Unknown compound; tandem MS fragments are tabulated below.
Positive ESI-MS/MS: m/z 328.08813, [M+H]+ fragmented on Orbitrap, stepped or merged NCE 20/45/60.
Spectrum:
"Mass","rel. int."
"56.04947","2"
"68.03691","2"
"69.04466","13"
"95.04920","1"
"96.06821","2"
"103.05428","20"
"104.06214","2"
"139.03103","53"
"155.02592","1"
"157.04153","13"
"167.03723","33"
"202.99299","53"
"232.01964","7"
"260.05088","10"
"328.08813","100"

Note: [M+H]+ assumed; M = 328.08813 - 1.0073 = 327.0809 Da.
formula_candidates=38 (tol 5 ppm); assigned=C14H18ClN3O2S; error=+0.1 ppm; rdbe=7
Major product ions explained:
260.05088 C11H15ClNO2S+, loss of C3H4N2
232.01964 C9H11ClNO2S+, loss of C5H8N2
202.99299 C8H8ClO2S+, loss of C6H11N3
139.03103 C8H8Cl+, loss of C6H11N3O2S
103.05428 C8H7+, loss of C6H12ClN3O2S
69.04466 C3H5N2+, loss of C11H14ClNO2S
Likely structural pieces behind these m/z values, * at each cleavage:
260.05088 *CCCNS(=O)(=O)c1cc(C)c(Cl)cc1C
232.01964 *CNS(=O)(=O)c1cc(C)c(Cl)cc1C
202.99299 *S(=O)(=O)c1cc(C)c(Cl)cc1C
139.03103 *c1cc(C)c(Cl)cc1C
What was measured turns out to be Cc1cc(S(=O)(=O)NCCCn2ccnc2)c(C)cc1Cl, i.e. C14H18ClN3O2S.
